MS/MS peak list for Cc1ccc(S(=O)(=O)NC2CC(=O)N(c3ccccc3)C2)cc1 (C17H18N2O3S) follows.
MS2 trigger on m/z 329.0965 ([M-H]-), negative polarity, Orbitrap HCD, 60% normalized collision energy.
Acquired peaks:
63.9623(10); 64.9701(5); 78.9733(5); 79.9811(13); 92.0505(4); 106.0663(86); 155.0174(26); 170.0283(100)
